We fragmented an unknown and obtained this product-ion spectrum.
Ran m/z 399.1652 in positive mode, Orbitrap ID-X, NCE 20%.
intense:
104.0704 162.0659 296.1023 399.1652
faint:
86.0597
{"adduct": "[M+H]+", "neutral_mass": "398.1590", "precursor_ion": "C20H23N4O5+", "fragments": "296.1023 C16H14N3O3+, 162.0659 C8H8N3O+, 104.0704 C4H10NO2+", "formula": "C20H22N4O5", "rdbe": "12", "class": "Phenylpropanoids and polyketides / Depsides and depsidones", "groups": "ester; amide; guanidine; benzene ring", "smiles": "CN(C)C(=O)COC(=O)Cc1ccc(OC(=O)c2ccc(N=C(N)N)cc2)cc1", "name": "Camostat Mesilate"}
